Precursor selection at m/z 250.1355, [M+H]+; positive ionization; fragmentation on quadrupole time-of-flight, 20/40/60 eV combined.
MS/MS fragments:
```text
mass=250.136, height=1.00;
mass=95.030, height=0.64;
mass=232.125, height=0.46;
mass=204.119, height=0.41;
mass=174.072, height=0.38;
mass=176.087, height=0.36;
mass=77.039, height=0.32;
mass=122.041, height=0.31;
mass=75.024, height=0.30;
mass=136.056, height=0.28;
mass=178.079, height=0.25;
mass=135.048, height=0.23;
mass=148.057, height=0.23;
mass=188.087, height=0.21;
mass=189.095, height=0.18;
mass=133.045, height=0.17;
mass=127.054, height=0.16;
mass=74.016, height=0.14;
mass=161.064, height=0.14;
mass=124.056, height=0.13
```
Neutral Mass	249.1277
Precursor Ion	C13H17FN3O+
Fragments	232.125 C13H15FN3+, 178.079 C9H9FN3+, 95.030 C6H4F+
Formula	C13H16FN3O
Rdbe	7
Smiles	c1c(CC(C)(O)CC)nnn1-c1ccccc1F
